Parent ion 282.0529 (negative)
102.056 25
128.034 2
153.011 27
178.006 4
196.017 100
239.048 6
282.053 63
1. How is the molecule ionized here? [M-H]-
2. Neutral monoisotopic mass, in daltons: 283.0611
3. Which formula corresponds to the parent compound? C13H14ClNO4
4. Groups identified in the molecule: carboxylic acid; amide; benzene ring; aryl chloride
5. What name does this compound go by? 3-[(5-chloro-2,3-dihydro-1-benzofuran-2-yl)formamido]-2-methylpropanoic acid
6. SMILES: CC(CNC(=O)C1Cc2cc(Cl)ccc2O1)C(=O)O
7. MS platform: Bruker timsTOF Pro 2
8. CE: 20 eV
9. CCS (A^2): 168.0
